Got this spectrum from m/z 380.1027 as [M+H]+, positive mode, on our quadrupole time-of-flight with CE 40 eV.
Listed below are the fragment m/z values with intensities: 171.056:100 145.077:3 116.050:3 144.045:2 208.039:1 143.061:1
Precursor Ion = C18H14F4N3O2+
Formula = C18H13F4N3O2
Smiles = O=C(Nc1ccc(OCC(F)(F)F)c(F)c1)c1cnn(-c2ccccc2)c1
